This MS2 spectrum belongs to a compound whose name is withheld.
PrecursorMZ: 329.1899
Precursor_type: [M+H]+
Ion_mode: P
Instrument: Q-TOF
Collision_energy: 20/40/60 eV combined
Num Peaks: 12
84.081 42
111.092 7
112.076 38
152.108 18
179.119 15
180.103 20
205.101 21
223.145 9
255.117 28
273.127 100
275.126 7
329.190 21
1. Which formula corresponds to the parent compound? C16H28N2O3S
2. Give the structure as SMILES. CC(C)(C)S(=O)CCNC(=O)C1CCCN(C(=O)C2CC2)C1
